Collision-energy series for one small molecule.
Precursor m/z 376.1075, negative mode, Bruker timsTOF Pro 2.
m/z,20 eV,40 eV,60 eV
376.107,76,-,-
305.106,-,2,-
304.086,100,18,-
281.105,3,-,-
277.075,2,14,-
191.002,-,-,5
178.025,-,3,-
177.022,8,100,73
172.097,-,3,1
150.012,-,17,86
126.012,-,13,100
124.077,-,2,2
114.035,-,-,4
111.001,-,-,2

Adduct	[M-H]-
Formula	C18H20ClN3O4
Name	3-{1-[1-(4-chlorophenyl)-1H-pyrazol-4-yl]-N-(oxan-4-yl)formamido}propanoic acid
Smiles	O=C(O)CCN(C(=O)c1cnn(-c2ccc(Cl)cc2)c1)C1CCOCC1
